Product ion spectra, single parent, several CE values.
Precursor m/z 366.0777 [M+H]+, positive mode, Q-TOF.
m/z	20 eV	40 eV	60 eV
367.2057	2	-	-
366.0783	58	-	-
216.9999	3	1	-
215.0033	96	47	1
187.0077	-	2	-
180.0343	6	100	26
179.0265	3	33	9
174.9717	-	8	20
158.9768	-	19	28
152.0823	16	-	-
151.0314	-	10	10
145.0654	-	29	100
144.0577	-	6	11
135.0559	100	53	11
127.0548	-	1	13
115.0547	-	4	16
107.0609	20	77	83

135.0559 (C7H7N2O+) is most intense at low collision energy but is overtaken by 145.0654 (C10H9O+) at high collision energy.
1. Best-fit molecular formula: C17H17Cl2N3O2
2. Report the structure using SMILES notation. O=C(CCc1ccncn1)NC1CCCOc2c1ccc(Cl)c2Cl
3. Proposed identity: N-(8,9-dichloro-2,3,4,5-tetrahydro-1-benzoxepin-5-yl)-3-(pyrimidin-4-yl)propanamide
